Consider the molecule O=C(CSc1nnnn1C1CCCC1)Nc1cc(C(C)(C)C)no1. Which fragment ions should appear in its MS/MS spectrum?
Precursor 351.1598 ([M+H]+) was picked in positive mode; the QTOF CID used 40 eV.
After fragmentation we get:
85.0402 / 9; 87.0019 / 7; 102.0014 / 7; 110.0607 / 9; 111.0193 / 3; 115.0079 / 42; 125.0354 / 4; 126.0916 / 10;
140.0950 / 6; 141.1027 / 41; 143.0027 / 35; 153.1027 / 8; 157.0561 / 10; 158.0639 / 4; 167.0821 / 61; 171.0588 / 8;
185.0747 / 100; 213.0704 / 9
